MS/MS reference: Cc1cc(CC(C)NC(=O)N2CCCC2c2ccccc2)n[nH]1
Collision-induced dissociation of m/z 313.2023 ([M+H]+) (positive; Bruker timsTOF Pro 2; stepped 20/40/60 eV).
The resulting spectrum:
strong (>30%): 91.0547 123.0924 131.0864 148.1131 166.0983
medium (5-30%): 95.0609 116.0627 313.2027
